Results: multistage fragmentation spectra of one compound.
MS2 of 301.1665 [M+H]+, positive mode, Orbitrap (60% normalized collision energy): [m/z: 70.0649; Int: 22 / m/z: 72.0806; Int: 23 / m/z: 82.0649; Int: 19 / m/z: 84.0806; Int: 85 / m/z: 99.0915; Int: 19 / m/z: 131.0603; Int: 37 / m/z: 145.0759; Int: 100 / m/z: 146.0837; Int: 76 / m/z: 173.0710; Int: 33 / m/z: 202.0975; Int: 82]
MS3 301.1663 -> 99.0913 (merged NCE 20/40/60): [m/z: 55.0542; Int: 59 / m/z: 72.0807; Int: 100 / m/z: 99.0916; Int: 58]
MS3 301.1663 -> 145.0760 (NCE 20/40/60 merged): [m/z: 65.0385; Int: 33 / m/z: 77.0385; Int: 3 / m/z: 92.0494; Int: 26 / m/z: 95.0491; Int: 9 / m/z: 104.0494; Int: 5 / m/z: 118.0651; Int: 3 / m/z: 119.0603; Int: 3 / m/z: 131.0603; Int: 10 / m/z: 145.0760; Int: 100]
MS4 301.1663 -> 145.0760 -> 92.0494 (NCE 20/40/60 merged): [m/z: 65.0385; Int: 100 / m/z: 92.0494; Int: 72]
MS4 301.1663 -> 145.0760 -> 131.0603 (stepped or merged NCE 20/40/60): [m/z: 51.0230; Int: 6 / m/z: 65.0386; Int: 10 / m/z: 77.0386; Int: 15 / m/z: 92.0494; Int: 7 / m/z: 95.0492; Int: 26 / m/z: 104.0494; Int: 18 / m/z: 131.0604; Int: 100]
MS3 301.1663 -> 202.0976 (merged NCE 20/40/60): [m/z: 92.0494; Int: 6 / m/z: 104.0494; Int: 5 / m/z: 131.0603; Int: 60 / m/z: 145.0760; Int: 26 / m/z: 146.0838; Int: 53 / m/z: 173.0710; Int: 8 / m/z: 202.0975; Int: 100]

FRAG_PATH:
C16H21N4O2+ -(C11H10N2O2)-> C5H11N2+
C16H21N4O2+ -(C7H12N2O2)-> C9H9N2+ -(C3H3N)-> C6H6N+
C16H21N4O2+ -(C7H12N2O2)-> C9H9N2+ -(CH2)-> C8H7N2+
C16H21N4O2+ -(C5H9NO)-> C11H12N3O+
{"formula": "C16H20N4O2", "smiles": "c1cccc2nc(C)n(CC(=O)N3CC(=O)NCC3(C)C)c12"}
